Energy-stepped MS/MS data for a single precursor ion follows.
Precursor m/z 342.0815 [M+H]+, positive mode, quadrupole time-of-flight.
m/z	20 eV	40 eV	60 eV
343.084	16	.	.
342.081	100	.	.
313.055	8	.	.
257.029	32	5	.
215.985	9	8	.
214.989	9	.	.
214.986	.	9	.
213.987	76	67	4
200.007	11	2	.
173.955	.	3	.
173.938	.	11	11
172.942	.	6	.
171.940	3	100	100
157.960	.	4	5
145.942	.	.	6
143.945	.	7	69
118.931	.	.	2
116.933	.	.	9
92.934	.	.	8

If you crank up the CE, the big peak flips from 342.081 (C14H21BrN3O2+) to 171.940 (C5H3BrNO+).
FRAGMENTS: 257.029 C10H14BrN2O+; 213.987 C8H9BrNO+; 171.940 C5H3BrNO+; 143.945 C4H3BrN+
FORMULA: C14H20BrN3O2
SMILES: CC(C)n1cc(Br)cc1C(=O)N1CCOC2(CNC2)C1
